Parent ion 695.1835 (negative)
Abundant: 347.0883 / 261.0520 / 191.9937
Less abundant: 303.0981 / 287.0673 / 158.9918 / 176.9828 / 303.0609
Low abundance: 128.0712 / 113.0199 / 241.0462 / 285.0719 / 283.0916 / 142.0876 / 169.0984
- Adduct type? [2M-H]-
- Empirical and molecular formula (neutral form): C14H18F2N2O4S
- What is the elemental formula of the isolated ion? C28H35F4N4O8S2-
- Assign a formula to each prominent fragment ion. 347.0883 C14H17F2N2O4S-; 191.9937 C6H4F2NO2S-; 176.9828 C6H3F2O2S-; 158.9918 C6H4FO2S-; 128.0712 C6H10NO2-
- SMILES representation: O=C(O)CCCN1CCN(S(=O)(=O)c2cc(F)ccc2F)CC1
- Name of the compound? 4-[4-(2,5-difluorobenzenesulfonyl)piperazin-1-yl]butanoic acid
- Instrument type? Bruker timsTOF Pro 2
- Which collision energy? 60 eV
- Collision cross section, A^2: 231.1
